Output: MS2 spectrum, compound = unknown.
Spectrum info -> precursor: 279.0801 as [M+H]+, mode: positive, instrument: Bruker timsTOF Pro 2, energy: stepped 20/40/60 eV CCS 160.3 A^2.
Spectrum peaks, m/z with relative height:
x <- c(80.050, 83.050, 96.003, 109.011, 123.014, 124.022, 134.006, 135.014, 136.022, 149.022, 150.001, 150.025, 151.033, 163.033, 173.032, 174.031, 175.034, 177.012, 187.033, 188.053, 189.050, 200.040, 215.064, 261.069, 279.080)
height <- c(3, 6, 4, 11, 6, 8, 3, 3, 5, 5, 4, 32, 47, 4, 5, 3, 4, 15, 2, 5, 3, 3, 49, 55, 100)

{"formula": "C13H14N2O3S", "smiles": "O=C(O)C1CC(O)C(Nc2nc3ccccc3s2)C1"}
